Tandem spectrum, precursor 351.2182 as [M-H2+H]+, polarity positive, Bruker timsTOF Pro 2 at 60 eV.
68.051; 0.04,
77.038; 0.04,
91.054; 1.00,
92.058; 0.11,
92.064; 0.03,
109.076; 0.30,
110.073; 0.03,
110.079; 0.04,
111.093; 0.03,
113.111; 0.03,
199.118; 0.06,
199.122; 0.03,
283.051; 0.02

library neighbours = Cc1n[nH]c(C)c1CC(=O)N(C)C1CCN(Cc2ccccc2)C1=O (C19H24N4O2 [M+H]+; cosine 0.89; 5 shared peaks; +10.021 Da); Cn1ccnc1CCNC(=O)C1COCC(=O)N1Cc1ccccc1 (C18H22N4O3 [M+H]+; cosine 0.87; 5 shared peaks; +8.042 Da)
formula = C21H28N4O
smiles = Cc1n[nH]c(C)c1CCC(=O)N1CC2CN(Cc3ccccc3)CC2C1
